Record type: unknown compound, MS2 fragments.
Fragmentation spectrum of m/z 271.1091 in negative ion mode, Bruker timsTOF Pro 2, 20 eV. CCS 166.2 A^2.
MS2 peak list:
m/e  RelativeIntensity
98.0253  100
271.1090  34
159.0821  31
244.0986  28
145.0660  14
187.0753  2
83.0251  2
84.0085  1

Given [M-H]-, one obtains M = 271.1091 + 1.0073 = 272.1164 Da.
Mass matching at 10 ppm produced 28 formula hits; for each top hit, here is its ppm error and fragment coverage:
C15H16N2O3 +1.0 ppm, 100%
C12H17FN2O4 -3.2 ppm, 99%
C9H17N6O2P +4.8 ppm, 100%
C8H13FN8O2 +6.7 ppm, 100%
Parsimony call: C15H16N2O3 (+1.0 ppm, RDBE 9) beats C9H17N6O2P, which covers the fragments equally but needs more heteroatom kinds.
Explaining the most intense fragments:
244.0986 C14H14NO3-, loss of hydrogen cyanide (CHN)
159.0821 C11H11O-, loss of C4H4N2O2
145.0660 C10H9O-, loss of C5H6N2O2
Substructure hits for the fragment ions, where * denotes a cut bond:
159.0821 *CC(c1ccc(O)cc1)C1CC1
145.0660 *C(c1ccc(O)cc1)C1CC1
Hence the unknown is C1CC1C(CC(=O)Nc1cnoc1)c1ccc(O)cc1, corresponding to C15H16N2O3.
